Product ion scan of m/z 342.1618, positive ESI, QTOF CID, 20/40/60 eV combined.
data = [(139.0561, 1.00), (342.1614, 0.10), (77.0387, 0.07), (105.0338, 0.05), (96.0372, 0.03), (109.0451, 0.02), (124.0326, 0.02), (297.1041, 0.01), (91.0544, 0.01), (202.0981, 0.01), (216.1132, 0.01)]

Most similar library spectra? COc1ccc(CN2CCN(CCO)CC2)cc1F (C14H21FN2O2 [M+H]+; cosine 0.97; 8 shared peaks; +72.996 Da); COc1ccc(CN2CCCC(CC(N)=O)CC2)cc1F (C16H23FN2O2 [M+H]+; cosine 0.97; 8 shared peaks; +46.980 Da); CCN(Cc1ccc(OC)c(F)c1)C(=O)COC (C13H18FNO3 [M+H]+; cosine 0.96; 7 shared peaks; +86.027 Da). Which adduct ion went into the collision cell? [M+H]+. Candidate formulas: C10H22F2N7O2P (+1.3 ppm), C19H20FN3O2 (+1.7 ppm), C14H23N5O3S (+6.9 ppm), C12H25FN3O5P (+8.6 ppm), C15H16FN9 (+9.5 ppm); 44 CHNOPSFCl formulas within 10 ppm. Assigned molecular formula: C19H20FN3O2. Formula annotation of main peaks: 139.0561 C8H8FO+, 105.0338 C7H5O+, 77.0387 C6H5+. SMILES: CCN(Cc1ccc(OC)c(F)c1)Cc1cc(=O)n2ccccc2n1. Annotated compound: 2-({ethyl[(3-fluoro-4-methoxyphenyl)methyl]amino}methyl)-4H-pyrido[1,2-a]pyrimidin-4-one.
